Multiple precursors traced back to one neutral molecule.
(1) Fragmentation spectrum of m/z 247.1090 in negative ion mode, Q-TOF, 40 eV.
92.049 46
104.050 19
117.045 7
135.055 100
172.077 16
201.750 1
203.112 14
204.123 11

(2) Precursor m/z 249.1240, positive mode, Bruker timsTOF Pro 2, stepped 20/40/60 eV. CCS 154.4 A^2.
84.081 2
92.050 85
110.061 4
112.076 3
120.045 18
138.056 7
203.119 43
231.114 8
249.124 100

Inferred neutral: 248.1163 from 247.1090 as [M-H]-, 248.1167 from 249.1240 as [M+H]+
FORMULA: C13H16N2O3
FRAGMENTS: from the [M-H]- precursor, 172.077 C11H10NO-, 135.055 C7H7N2O-, 117.045 C7H5N2-, 104.050 C7H6N-, 92.049 C6H6N-
SMILES: Cc1cccc(C(=O)N2CCC(C)(C(=O)O)C2)n1
